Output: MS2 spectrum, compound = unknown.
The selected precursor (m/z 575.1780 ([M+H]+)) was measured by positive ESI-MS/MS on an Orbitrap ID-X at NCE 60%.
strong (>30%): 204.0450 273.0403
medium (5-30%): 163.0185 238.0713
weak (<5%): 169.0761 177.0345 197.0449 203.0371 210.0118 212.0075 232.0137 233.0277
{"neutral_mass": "574.1707", "precursor_ion": "C27H27ClF3N6O3+", "fragments": "273.0403 C12H9ClF3N2+, 233.0277 C12H7ClFN2+, 203.0371 C11H8ClN2+", "formula": "C27H26ClF3N6O3", "rdbe": "16", "groups": "ester, primary amine, benzene ring, pyrazole, pyrimidine, trifluoromethyl, aryl chloride", "smiles": "CCOC(=O)C(N)Cc1ccc(-c2cc(OC(c3ccc(Cl)cc3-n3ccc(C)n3)C(F)(F)F)nc(N)n2)cc1", "name": "Telotristat ethyl"}
